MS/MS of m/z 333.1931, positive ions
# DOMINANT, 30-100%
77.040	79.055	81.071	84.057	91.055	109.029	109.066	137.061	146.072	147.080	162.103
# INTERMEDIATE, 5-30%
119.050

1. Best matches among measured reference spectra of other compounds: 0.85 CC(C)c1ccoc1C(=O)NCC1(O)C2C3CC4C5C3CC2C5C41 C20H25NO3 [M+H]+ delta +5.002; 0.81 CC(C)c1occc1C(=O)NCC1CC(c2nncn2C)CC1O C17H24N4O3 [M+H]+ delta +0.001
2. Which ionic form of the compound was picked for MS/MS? [M+H]+
3. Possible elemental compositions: C17H24N4O3 (+3.0 ppm), C16H28O7 (+7.0 ppm), C14H25F5N2O (-8.7 ppm); 24 CHNOPSFCl formulas within 10 ppm
4. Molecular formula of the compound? C17H24N4O3
5. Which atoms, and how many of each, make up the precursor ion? C17H25N4O3+
6. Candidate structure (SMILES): CC(C)c1ccoc1C(=O)NCC1CC(c2nncn2C)CC1O
7. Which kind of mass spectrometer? Bruker timsTOF Pro 2
8. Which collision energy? 60 eV
9. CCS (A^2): 180.3
